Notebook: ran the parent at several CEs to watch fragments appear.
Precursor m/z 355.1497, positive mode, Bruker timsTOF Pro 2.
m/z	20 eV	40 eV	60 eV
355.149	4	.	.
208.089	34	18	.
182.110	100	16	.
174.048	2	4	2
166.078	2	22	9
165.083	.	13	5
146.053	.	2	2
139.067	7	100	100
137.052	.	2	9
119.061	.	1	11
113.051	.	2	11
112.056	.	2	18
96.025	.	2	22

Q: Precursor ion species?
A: [M+H]+
Q: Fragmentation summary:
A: 208.089 C10H11FN3O+; 113.051 C5H6FN2+; 96.025 C5H3FN+
Q: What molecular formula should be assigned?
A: C15H17F3N6O
Q: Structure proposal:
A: O=C(Nc1cnn(CC(F)F)c1)N1CCN(c2ncccc2F)CC1
Q: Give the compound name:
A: N-[1-(2,2-difluoroethyl)-1H-pyrazol-4-yl]-4-(3-fluoropyridin-2-yl)piperazine-1-carboxamide
